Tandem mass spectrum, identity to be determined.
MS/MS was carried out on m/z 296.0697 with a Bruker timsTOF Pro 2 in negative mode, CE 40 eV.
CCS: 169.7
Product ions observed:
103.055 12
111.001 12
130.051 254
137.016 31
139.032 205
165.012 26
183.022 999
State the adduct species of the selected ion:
[M-H]-
What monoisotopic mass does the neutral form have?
297.0768
Molecular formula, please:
C14H16ClNO4
Annotation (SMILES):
O=C(O)C1COCCN1C(=O)CCc1ccc(Cl)cc1
